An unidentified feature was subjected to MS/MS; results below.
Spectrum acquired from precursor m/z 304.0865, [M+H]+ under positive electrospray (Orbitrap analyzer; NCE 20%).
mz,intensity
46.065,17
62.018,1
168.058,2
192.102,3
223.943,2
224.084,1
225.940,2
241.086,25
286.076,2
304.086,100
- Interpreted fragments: 241.086 C12H16ClNO2+; 192.102 C11H14NO2+
- m/z 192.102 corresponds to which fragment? C11H14NO2+
- Give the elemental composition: C14H19Cl2NO2
- RDBE: 5
- What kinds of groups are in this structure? carboxylic acid; aniline nitrogen; benzene ring
- Proposed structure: C(CCC(=O)O)c1ccc(N(CCCl)CCCl)cc1
- Substance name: chlorambucil
